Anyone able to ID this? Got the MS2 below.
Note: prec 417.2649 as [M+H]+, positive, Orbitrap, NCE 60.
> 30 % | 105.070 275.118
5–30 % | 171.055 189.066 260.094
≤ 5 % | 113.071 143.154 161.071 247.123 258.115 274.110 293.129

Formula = C26H32N4O
Smiles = n1(Cc2ccccc2C)cc(-c2ccncc2)cc1C(=O)N1CCN(CC(C)C)CC1
Name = 1-{1-[(2-METHYLPHENYL)METHYL]-4-(PYRIDIN-4-YL)-1H-PYRROLE-2-CARBONYL}-4-(2-METHYLPROPYL)PIPERAZINE
